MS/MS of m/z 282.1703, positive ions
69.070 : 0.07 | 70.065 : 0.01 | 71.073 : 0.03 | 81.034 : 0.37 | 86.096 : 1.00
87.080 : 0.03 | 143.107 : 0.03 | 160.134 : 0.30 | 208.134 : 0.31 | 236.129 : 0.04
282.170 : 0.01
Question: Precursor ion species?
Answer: [M+H]+
Question: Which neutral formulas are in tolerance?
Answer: C15H23NO4 (+1.1 ppm), C9H24N5O3P (+4.8 ppm), C13H20FN5O (-7.7 ppm); 12 CHNOPSFCl formulas within 10 ppm
Question: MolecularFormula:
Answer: C15H23NO4
Question: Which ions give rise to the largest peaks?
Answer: 208.134 C12H18NO2+; 86.096 C5H12N+; 81.034 C5H5O+
Question: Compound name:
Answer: ethyl 2-[3-(furan-2-yl)propanamido]-2,3-dimethylbutanoate
Question: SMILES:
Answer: CCOC(=O)C(C)(NC(=O)CCc1ccco1)C(C)C
Question: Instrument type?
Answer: Bruker timsTOF Pro 2
Question: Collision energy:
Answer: stepped 20/40/60 eV
Question: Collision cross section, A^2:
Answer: 160.2
